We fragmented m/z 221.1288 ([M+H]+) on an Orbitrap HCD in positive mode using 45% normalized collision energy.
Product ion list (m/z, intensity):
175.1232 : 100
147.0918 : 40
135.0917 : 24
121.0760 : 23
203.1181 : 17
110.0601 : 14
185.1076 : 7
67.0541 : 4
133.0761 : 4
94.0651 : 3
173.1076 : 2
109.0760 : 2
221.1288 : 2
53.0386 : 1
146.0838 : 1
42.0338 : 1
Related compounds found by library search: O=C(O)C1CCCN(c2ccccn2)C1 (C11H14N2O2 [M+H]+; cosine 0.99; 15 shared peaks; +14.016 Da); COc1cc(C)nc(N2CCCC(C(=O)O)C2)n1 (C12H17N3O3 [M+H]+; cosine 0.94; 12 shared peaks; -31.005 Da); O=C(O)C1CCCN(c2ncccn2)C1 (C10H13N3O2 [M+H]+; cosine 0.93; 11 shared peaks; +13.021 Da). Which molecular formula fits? C12H16N2O2. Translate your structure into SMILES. Cc1ccc(N2CCCC(C(=O)O)C2)nc1. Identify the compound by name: 1-(5-METHYLPYRIDIN-2-YL)PIPERIDINE-3-CARBOXYLIC ACID.
